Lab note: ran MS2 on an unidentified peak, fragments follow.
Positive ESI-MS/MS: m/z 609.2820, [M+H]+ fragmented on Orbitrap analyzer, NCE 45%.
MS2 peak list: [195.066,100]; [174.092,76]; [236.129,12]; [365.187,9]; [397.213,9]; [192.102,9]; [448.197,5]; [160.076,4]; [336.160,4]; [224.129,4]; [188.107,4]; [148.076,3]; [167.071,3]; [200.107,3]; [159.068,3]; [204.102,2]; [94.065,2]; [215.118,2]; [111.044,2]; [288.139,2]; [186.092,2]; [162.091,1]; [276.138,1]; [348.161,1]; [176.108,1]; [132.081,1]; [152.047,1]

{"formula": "C33H40N2O9", "class": "Alkaloids and derivatives > Yohimbine alkaloids", "groups": "ester; methoxy; tertiary amine; benzene ring; indole; piperidine", "smiles": "COC(=O)C1C2CC3c4[nH]c5cc(OC)ccc5c4CCN3CC2CC(OC(=O)c2cc(OC)c(OC)c(OC)c2)C1OC", "name": "reserpine"}
